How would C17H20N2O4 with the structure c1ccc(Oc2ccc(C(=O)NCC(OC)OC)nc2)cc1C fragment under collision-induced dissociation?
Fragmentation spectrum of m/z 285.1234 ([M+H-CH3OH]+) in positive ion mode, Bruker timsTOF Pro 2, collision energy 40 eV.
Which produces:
91.055 / 31 (C7H7+); 115.055 / 29; 127.055 / 35; 128.063 / 105; 129.071 / 528; 140.051 / 31 (C10H6N+); 141.059 / 68 (C10H7N+); 154.066 / 54 (C11H8N+); 156.081 / 197 (C11H10N+); 157.065 / 24; 169.053 / 150 (C11H7NO+); 184.077 / 999 (C12H10NO+); 202.088 / 96; 224.094 / 28 (C14H12N2O+); 267.114 / 56 (C16H15N2O2+)
